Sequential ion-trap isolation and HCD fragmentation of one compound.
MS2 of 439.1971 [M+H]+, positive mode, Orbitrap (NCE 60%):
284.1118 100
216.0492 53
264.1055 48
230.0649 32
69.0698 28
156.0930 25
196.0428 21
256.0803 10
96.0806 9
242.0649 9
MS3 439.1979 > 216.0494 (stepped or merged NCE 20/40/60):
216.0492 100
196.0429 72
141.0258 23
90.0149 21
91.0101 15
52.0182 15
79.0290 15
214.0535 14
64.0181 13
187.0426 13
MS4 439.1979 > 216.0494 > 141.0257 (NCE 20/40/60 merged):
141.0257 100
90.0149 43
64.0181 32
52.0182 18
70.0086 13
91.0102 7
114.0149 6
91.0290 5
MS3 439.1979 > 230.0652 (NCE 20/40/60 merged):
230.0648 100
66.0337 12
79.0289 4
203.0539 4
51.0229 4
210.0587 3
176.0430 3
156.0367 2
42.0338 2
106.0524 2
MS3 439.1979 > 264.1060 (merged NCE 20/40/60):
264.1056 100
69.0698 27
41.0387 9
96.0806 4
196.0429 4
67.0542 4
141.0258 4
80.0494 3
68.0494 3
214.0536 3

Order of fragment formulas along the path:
C19H23F4N8+ -(C12H18FN3)-> C7H5F3N5+
C19H23F4N8+ -(C11H16FN3)-> C8H7F3N5+
C19H23F4N8+ -(C7H11F2N3)-> C12H12F2N5+
Write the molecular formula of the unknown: C19H22F4N8
Which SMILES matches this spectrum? CCc1ncnc(N(C)CC2CCN(c3ccc4nnc(C(F)(F)F)n4n3)CC2)c1F
